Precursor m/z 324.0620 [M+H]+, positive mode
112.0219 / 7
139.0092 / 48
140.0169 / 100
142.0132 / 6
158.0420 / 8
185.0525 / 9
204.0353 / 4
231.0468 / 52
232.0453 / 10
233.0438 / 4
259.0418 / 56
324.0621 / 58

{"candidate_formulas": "C14H11F2N3O2S (+2.2 ppm), C15H14ClNO5 (-4.1 ppm), C16H12ClF2NO2 (+7.0 ppm), C7H11F5N5O2P (-7.2 ppm), C13H13N3O5S (-8.9 ppm); 82 CHNOPSFCl formulas within 10 ppm", "formula": "C14H11F2N3O2S", "rdbe": "10", "groups": "pyridine; thiophene; pyrimidine", "smiles": "Cc1csc2nc(-c3ccc(OCC(F)F)cn3)[nH]c(=O)c12", "instrument": "Bruker timsTOF Pro 2", "collision_energy": "40 eV", "ccs": "170.3"}
